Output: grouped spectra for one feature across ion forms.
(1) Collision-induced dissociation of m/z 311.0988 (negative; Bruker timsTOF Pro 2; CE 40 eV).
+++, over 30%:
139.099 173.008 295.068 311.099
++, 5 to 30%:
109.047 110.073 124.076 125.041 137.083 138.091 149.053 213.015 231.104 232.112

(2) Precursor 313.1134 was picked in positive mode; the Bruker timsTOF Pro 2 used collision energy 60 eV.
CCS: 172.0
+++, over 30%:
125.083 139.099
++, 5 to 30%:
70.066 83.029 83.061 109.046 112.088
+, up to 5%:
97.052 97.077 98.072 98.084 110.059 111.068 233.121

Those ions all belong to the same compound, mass 312.1061 from 311.0988 as [M-H]-, 312.1061 from 313.1134 as [M+H]+.
formula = C13H17FN4O2S
fragments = from the [M+H]+ precursor, 112.088 C5H10N3+, 109.046 C7H6F+
smiles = Cc1ccc(S(=O)(=O)Nc2nc(C(C)C)nn2C)cc1F
name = 3-fluoro-4-methyl-N-[1-methyl-3-(propan-2-yl)-1H-1,2,4-triazol-5-yl]benzene-1-sulfonamide
